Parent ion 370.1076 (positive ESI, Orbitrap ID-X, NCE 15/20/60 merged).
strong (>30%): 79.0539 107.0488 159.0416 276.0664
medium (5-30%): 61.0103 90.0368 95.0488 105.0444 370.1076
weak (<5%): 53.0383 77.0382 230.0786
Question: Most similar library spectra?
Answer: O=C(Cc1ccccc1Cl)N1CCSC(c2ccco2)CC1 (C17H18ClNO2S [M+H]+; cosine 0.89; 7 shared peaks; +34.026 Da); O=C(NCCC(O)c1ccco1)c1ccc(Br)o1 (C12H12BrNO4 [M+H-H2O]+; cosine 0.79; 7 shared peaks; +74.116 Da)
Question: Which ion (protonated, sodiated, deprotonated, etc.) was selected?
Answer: [M+H]+
Question: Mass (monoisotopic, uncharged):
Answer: 369.1010
Question: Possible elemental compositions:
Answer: C12H21Cl2F4N3O (+1.5 ppm), C13H13F2N7O4 (+1.7 ppm), C18H18F3NO2S (-1.9 ppm), C13H16FN7O3S (-4.4 ppm); 63 CHNOPSFCl formulas within 5 ppm
Question: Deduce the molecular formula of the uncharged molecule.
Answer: C18H18F3NO2S
Question: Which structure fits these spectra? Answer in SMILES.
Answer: O=C(Cc1ccc(C(F)(F)F)cc1)N1CCSC(c2ccco2)CC1
